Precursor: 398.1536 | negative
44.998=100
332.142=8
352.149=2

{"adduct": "[M+HCOO]-", "formula": "C17H21F2N3O3", "smiles": "O=C(NC1CC1)C1CCCN(C(=O)c2cccc(OCC(F)F)n2)C1", "instrument": "Orbitrap ID-X", "collision_energy": "20% (normalized)"}
